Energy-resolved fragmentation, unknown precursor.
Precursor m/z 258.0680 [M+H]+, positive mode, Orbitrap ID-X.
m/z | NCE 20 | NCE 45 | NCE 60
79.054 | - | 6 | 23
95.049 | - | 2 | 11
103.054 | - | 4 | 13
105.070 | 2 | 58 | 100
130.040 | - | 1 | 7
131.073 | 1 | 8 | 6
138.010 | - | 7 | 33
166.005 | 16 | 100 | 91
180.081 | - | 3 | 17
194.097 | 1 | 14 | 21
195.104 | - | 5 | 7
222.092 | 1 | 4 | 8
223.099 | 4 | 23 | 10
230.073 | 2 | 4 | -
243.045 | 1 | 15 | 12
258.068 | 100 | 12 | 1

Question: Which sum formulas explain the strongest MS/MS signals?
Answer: 243.045 C14H10ClNO+; 223.099 C15H13NO+; 194.097 C14H12N+; 180.081 C13H10N+; 166.005 C8H5ClNO+; 138.010 C7H5ClN+; 103.054 C8H7+; 79.054 C6H7+
Question: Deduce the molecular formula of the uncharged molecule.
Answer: C15H12ClNO
Question: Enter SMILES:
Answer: Cc1ccc(C2=Nc3ccc(Cl)cc3OC2)cc1
